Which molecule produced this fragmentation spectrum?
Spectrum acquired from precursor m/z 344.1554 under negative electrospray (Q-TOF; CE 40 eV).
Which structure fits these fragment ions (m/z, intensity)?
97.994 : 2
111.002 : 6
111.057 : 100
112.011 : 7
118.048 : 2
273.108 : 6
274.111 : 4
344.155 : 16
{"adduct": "[M-H]-", "formula": "C17H23N5OS", "smiles": "CC(C)C(=O)Nc1nc(CN2CCN(c3ccccn3)CC2)cs1"}
